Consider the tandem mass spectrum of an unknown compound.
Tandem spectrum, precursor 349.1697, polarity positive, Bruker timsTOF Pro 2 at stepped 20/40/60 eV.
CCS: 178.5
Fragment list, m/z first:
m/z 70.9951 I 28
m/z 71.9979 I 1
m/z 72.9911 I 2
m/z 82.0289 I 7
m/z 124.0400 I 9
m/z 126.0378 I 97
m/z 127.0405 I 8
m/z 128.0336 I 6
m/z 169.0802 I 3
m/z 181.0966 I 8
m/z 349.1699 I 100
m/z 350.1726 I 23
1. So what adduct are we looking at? [M+H]+
2. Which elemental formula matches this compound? C17H24N4O2S
3. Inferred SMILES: CCc1nc(CN2CCCN(C(=O)c3c(C)noc3C)CC2)cs1
4. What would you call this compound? 1-(3,5-dimethyl-1,2-oxazole-4-carbonyl)-4-[(2-ethyl-1,3-thiazol-4-yl)methyl]-1,4-diazepane
